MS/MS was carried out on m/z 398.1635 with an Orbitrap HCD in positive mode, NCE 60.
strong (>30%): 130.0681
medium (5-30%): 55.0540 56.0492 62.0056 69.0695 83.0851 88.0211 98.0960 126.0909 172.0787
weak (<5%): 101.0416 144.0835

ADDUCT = [M+H]+
FORMULA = C20H23N5O2S
SMILES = c1(SCC(=O)N2CCC(C)CC2)ccc2nnc(-c3ccc(OC)cc3)n2n1
